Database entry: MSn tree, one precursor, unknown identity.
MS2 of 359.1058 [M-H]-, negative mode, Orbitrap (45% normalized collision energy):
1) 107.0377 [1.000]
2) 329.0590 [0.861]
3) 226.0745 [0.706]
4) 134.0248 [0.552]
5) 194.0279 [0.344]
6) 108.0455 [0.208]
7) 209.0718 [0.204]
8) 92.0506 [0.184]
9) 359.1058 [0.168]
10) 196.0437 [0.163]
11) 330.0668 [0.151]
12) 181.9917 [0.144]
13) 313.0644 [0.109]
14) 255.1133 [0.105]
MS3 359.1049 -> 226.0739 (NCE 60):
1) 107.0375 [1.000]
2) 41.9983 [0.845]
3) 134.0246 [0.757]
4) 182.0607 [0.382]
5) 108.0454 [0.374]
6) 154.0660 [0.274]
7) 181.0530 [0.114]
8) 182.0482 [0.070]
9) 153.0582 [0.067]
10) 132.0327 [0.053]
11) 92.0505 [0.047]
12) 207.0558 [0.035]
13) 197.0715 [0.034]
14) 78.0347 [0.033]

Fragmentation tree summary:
C18H19N2O4S- -(C5H9O2S)-> C13H10N2O2-
Which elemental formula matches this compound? C18H20N2O4S. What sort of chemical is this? Anilides. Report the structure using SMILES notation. CCOc1ccccc1NC(=O)c1ccccc1NS(=O)(=O)C1CC1.
